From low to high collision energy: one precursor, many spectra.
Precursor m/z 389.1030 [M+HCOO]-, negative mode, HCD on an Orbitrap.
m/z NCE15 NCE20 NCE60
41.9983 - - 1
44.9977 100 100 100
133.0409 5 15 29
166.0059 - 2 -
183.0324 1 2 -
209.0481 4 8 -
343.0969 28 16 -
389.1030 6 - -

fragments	343.0969 C17H16ClN4O2-, 133.0409 C7H5N2O-
formula	C17H17ClN4O2
smiles	O=C(NCCn1cc(-c2ccoc2)cn1)NCc1ccc(Cl)cc1
